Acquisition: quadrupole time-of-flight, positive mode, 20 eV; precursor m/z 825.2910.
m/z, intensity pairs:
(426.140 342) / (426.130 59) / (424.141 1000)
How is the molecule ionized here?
[2M+Na]+
Molecular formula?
C21H24ClN3O3
